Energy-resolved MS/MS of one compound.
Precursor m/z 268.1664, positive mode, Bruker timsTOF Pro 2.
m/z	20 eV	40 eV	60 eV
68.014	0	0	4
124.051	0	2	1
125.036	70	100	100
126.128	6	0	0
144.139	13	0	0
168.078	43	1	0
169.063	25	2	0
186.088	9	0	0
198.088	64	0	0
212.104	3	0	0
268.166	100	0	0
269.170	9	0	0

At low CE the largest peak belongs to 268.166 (C13H22N3O3+); by high CE, 125.036 (C5H5N2O2+) is largest.
adduct: [M+H]+
fragments: 198.088 C8H12N3O3+; 168.078 C7H10N3O2+; 144.139 C8H18NO+; 125.036 C5H5N2O2+
formula: C13H21N3O3
smiles: CC(C)(C)C1CN(C(=O)c2cc(O)n(C)n2)CCO1
